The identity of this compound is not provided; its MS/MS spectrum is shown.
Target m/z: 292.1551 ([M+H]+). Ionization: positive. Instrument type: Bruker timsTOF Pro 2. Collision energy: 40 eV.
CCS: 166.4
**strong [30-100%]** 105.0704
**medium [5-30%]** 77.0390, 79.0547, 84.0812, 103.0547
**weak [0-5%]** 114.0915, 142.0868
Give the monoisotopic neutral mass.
291.1471
Identify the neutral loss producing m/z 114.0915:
C10H10O3
So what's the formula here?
C16H21NO4
Anyone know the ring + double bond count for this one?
7
Structure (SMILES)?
C(=O)(COCCc1ccccc1)N1CCCCC1C(=O)O
What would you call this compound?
1-[2-(2-phenylethoxy)acetyl]piperidine-2-carboxylic acid
